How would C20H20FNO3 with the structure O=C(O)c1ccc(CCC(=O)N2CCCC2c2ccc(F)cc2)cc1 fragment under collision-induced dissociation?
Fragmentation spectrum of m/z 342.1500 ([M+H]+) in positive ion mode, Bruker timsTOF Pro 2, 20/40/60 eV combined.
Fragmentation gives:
intense (>30%): 109.0454 [C7H6F+], 149.0764 [C10H10F+], 166.1031 [C10H13FN+], 342.1510 [C20H21FNO3+]
moderate (5-30%): 70.0658 [C4H8N+], 103.0550, 105.0705, 129.0702 [C10H9+], 131.0495 [C9H7O+], 134.0531 [C9H7F+], 135.0445 [C8H7O2+], 149.0602 [C9H9O2+]
